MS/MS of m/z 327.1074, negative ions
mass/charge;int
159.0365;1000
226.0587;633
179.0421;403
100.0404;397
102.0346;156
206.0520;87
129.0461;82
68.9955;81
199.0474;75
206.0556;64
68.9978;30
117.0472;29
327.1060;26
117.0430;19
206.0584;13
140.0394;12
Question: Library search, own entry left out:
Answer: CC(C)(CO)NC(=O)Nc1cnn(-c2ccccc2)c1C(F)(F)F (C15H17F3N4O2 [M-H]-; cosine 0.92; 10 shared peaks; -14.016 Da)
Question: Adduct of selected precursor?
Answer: [M-H]-
Question: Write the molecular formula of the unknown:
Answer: C14H15F3N4O2
Question: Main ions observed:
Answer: 226.0587 C10H7F3N3-, 206.0556 C7H7F3N3O-, 206.0520 C10H6F2N3-, 100.0404 C4H6NO2-, 68.9955 CF3-
Question: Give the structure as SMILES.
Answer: CC(CO)NC(=O)Nc1cnn(-c2ccccc2)c1C(F)(F)F
Question: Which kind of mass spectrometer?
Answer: Bruker timsTOF Pro 2
Question: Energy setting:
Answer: stepped 20/40/60 eV
Question: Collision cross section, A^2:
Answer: 174.0
